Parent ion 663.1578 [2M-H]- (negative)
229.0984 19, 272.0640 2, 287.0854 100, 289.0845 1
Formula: C16H16N2O4S
Smiles: O=C(O)c1csc(-c2cccc(CNC(=O)C3CCCO3)c2)n1
Instrument: Bruker timsTOF Pro 2
Collision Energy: 60 eV
Ccs: 243.3
